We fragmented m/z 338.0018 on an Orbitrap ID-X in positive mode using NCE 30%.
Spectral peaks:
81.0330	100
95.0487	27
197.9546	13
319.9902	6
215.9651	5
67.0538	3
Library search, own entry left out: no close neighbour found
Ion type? [M+H]+
Exact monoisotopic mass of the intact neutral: 336.9950
Elemental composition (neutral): C14H12BrNO4
Which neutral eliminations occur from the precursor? H2O (water) to 319.9902
Top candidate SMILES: c1ccoc1CCC(=O)Nc1cc(Br)cc(C(=O)O)c1
